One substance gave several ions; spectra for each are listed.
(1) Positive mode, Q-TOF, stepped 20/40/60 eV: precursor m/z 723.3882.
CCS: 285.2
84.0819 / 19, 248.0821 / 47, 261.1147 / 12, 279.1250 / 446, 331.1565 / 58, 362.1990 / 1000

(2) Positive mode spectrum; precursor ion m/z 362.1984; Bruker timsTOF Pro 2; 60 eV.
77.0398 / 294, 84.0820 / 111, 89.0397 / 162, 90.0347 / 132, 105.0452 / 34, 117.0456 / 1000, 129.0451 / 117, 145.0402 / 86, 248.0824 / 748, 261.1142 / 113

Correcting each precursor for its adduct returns 361.1905 from 723.3882 as [2M+H]+, 361.1911 from 362.1984 as [M+H]+.
Identify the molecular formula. C21H23N5O. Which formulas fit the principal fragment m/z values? from the [M+H]+ precursor, 261.1142 C16H13N4+; 248.0824 C15H10N3O+; 129.0451 C8H5N2+; 84.0820 C5H10N+; 77.0398 C6H5+. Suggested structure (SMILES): c1ccc(-c2nc(C(=O)N(C)C3CCNCC3)nn2-c2ccccc2)cc1.
